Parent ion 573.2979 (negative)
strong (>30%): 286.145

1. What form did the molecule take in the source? [2M-H]-
2. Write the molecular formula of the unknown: C17H21NO3
3. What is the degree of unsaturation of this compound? 8
4. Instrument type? Bruker timsTOF Pro 2
5. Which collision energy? 20 eV
6. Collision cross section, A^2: 245.4
